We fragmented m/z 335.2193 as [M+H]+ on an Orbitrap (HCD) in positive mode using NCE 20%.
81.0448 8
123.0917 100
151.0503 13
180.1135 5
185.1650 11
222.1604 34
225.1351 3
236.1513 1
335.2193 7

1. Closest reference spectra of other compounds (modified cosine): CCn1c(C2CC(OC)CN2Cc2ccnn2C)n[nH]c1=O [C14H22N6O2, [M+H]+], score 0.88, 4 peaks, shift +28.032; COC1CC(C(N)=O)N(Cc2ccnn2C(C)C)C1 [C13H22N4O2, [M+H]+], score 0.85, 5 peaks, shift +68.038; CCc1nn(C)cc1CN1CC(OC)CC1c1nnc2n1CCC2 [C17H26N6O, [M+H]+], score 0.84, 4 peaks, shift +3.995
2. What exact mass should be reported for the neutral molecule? 334.2117
3. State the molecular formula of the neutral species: C16H26N6O2
4. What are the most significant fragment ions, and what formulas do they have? 222.1604 C12H20N3O+; 151.0503 C7H7N2O2+; 123.0917 C7H11N2+
5. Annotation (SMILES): CCn1c(C2CC(OC)CN2Cc2ccnn2C(C)C)n[nH]c1=O
